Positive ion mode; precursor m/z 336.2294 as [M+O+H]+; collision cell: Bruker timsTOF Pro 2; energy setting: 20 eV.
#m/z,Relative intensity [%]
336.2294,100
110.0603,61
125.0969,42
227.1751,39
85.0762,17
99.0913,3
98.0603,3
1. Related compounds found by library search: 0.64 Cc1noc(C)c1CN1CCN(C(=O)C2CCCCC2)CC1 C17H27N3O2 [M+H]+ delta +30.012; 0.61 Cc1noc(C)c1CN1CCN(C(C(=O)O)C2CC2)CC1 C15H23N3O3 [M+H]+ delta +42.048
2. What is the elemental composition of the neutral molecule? C18H29N3O2
3. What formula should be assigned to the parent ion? C18H30N3O3+
4. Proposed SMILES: Cc1nc(CN2CCN(C(=O)C3C(C)(C)C3(C)C)CC2)oc1C
